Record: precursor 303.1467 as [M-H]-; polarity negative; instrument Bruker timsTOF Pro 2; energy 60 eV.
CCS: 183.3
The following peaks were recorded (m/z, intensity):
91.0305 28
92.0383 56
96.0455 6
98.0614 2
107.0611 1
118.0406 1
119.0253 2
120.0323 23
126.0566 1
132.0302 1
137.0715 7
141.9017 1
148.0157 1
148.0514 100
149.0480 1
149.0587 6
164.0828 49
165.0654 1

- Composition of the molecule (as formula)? C15H20N4O3
- SMILES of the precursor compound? N(C(=O)C1CC(=O)N(CC)C1)c1ccc(C(=O)N(C)C)cn1
